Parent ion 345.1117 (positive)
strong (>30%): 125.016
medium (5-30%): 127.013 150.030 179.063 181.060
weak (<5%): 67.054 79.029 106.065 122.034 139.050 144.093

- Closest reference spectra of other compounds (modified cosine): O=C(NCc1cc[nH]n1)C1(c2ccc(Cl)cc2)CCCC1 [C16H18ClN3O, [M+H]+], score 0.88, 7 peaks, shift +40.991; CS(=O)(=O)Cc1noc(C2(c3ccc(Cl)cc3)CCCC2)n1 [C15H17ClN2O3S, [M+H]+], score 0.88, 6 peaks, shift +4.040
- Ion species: [M+H]+
- From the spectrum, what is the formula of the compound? C17H17ClN4O2
- What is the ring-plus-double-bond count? 11
- Functional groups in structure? amide, benzene ring, aryl chloride
- Deduced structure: NC(=O)c1nccnc1C(=O)NC1CCCC1c1ccc(Cl)cc1
- Instrument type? Bruker timsTOF Pro 2
- Collision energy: 40 eV
- CCS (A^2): 173.1
